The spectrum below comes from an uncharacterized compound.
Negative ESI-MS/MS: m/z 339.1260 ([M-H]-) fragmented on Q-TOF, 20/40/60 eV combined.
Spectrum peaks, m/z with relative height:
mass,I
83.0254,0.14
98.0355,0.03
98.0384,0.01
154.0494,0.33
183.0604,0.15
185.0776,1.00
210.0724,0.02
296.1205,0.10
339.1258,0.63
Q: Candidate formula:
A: C18H17FN4O2
Q: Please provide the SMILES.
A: Cc1nc(CNC(=O)NC(c2ccccc2)c2cccc(F)c2)no1
